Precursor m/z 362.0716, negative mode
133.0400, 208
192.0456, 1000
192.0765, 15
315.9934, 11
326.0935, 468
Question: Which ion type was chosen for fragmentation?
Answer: [M+Cl]-
Question: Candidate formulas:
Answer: C10H19F5NO3P (-0.2 ppm), C8H16F2N7O3P (+0.5 ppm), C17H14FN3O3 (+0.9 ppm), C10H14FN9OS (-1.2 ppm), C13H13N9S (+2.3 ppm); 31 CHNOPSFCl formulas within 5 ppm
Question: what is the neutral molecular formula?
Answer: C17H14FN3O3
Question: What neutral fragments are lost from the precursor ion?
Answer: ClH (hydrogen chloride) to 326.0935
Question: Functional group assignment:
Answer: amide; benzene ring; aryl fluoride
Question: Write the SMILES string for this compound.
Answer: O=C(CCC(=O)Nc1noc2ccccc12)Nc1ccc(F)cc1
Question: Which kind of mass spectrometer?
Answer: Orbitrap ID-X
Question: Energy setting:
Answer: NCE 15
